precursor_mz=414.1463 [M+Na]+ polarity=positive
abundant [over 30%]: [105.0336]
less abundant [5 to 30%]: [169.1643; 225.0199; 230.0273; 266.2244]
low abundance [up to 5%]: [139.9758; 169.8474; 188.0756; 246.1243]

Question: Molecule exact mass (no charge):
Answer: 391.1566
Question: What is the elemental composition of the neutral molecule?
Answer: C19H25N3O4S
Question: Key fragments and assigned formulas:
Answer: 105.0336 C7H5O+
Question: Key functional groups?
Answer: amide, sulfonamide, benzene ring, piperidine
Question: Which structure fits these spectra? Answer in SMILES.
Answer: CC(C)c1cc(CNS(=O)(=O)C2CCCN(C(=O)c3ccccc3)C2)on1
Question: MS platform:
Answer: Bruker timsTOF Pro 2
Question: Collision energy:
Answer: 60 eV
Question: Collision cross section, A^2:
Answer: 194.8
